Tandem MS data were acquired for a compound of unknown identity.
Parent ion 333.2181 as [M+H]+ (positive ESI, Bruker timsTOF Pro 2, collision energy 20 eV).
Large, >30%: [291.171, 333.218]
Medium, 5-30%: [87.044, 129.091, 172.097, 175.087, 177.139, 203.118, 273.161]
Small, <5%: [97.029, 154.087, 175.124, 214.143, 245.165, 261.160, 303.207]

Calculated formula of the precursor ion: C19H29N2O3+. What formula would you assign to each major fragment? 291.171 C16H23N2O3+, 273.161 C16H21N2O2+, 177.139 C11H17N2+, 175.087 C10H11N2O+, 87.044 C4H7O2+. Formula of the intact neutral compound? C19H28N2O3. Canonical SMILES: CC(C)OC1(C(=O)N2CCCN(c3ccccc3)CC2)CCOC1.
